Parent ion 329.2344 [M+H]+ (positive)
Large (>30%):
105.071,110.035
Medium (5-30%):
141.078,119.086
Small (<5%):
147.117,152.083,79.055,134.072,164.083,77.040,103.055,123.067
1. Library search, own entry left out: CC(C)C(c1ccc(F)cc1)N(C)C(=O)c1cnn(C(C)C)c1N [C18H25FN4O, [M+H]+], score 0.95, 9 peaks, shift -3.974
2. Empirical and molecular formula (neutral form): C19H28N4O
3. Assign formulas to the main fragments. 141.078 C5H9N4O+; 119.086 C9H11+; 110.035 C4H4N3O+; 105.071 C8H9+
4. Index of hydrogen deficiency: 8
5. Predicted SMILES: Cc1ccccc1C(C(C)C)N(C)C(=O)c1cnn(C(C)C)c1N
6. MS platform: Bruker timsTOF Pro 2
7. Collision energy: 40 eV
8. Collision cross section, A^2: 186.5
